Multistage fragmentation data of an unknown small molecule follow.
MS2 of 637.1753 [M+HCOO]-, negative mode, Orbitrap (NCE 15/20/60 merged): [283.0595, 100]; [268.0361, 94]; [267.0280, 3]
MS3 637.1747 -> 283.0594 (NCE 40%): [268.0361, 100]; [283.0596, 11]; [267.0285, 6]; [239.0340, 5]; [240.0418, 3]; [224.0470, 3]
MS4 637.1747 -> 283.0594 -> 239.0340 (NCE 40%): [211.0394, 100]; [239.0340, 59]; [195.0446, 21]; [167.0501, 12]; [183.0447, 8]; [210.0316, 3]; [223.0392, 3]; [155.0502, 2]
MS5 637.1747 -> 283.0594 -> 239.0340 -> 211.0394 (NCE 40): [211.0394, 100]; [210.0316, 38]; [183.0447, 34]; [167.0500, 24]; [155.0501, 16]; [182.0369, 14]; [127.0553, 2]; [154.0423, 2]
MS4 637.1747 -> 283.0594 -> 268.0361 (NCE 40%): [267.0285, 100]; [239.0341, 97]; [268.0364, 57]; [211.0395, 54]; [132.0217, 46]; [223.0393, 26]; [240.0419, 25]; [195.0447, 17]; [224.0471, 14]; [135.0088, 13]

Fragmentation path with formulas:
C29H33O16- -(C13H22O11)-> C16H11O5- -(C2H4O)-> C14H7O4- -(CO)-> C13H7O3-
C29H33O16- -(C13H22O11)-> C16H11O5- -(CH3)-> C15H8O5-
Which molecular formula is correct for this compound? C28H32O14
Superclass/class: Phenylpropanoids and polyketides > Isoflavonoids > Isoflavonoid O-glycosides
Propose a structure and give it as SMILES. OC1C(Oc2cc(O)c3c(=O)c(-c4ccc(OC)cc4)coc3c2)OC(COC2OC(C)C(O)C(O)C2O)C(O)C1O
